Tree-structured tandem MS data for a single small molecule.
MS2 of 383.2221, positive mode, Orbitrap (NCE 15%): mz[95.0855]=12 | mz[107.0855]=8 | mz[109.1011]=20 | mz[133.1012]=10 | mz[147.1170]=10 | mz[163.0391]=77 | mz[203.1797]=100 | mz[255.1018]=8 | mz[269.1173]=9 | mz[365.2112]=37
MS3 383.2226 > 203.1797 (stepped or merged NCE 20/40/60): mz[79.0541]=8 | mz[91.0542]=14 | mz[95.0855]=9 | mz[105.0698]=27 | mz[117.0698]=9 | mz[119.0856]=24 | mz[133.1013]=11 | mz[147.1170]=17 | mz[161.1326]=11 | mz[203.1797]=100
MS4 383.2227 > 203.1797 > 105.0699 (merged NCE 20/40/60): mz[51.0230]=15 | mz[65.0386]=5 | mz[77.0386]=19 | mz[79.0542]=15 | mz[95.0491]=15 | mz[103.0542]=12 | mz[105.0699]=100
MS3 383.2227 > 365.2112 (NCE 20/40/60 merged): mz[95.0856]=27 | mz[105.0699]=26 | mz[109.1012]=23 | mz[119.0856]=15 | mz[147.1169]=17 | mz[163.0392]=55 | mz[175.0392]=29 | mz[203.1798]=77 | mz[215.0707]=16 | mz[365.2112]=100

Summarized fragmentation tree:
C24H31O4+ -(C9H8O4)-> C15H23+ -(C7H14)-> C8H9+
C24H31O4+ -(H2O)-> C24H29O3+
{"adduct": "[M+H]+", "formula": "C24H30O4", "class": "Phenylpropanoids and polyketides > Coumarins and derivatives", "name": "Gummosin", "smiles": "C=C1CCC2C(C)(C)C(O)CCC2(C)C1COc1ccc2ccc(=O)oc2c1"}
